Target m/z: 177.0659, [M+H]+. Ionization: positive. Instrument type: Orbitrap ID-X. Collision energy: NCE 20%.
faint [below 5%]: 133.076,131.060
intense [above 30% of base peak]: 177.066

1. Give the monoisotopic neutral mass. 176.0586
2. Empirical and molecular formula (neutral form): C9H8N2O2
3. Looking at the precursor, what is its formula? C9H9N2O2+
4. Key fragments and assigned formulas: 133.076 C8H9N2+
5. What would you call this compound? 7-methylimidazo[1,2-a]pyridine-3-carboxylic acid
6. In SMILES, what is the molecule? Cc1ccn2c(C(=O)O)cnc2c1
